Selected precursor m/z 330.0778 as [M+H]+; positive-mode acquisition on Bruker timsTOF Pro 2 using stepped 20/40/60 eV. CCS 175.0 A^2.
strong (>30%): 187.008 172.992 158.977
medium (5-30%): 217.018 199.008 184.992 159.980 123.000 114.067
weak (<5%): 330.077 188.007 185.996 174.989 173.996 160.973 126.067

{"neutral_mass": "329.0698", "precursor_ion": "C14H18Cl2N3O2+", "fragments": "217.018 C10H11Cl2O+; 199.008 C10H9Cl2+; 187.008 C9H9Cl2+; 184.992 C9H7Cl2+; 172.992 C8H7Cl2+; 158.977 C7H5Cl2+; 123.000 C7H4Cl+; 114.067 C4H8N3O+", "formula": "C14H17Cl2N3O2", "rdbe": "7", "groups": "methoxy, secondary amine, benzene ring, aryl chloride", "smiles": "COCCC(NCc1noc(C)n1)c1ccc(Cl)c(Cl)c1"}
